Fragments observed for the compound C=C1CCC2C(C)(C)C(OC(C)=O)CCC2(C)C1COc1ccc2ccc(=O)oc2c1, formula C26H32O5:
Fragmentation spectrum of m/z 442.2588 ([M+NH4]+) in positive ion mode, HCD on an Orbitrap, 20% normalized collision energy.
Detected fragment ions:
- strong: 365.2111
- medium: 203.1797 163.0392
